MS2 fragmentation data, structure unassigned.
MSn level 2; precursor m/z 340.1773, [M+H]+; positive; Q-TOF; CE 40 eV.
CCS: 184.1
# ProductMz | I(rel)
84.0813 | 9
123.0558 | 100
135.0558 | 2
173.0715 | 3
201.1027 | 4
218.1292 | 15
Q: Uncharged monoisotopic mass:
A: 339.1695
Q: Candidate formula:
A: C18H21N5O2
Q: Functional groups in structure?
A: amide; benzene ring; piperidine; imidazole; pyrazole
Q: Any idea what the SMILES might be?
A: CCc1cc(C(=O)N2CCC(n3c(=O)[nH]c4ccccc43)CC2)[nH]n1
Q: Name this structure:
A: 1-[1-(3-ethyl-1H-pyrazole-5-carbonyl)piperidin-4-yl]-2,3-dihydro-1H-1,3-benzodiazol-2-one
